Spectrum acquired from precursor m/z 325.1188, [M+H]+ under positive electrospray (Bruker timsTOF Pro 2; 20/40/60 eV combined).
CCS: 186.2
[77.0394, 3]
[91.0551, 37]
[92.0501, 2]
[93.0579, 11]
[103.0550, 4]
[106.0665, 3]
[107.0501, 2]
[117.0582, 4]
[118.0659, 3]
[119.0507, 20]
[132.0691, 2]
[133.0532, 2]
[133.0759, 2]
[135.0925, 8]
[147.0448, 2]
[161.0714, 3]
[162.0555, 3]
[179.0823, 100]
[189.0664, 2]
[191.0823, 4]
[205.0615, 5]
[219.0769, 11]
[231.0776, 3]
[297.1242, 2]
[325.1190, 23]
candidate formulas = C10H18ClFN6O3 (+0.7 ppm), C18H16N2O4 (+1.6 ppm), C10H20N4O6S (+3.6 ppm), C12H21ClN2O6 (+8.4 ppm), C16H15F3N2O2 (+9.1 ppm); 61 CHNOPSFCl formulas within 10 ppm
formula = C18H16N2O4
precursor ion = C18H17N2O4+
smiles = O=C(Nc1cccc(N2CCOC2=O)c1)C1Cc2ccccc2O1
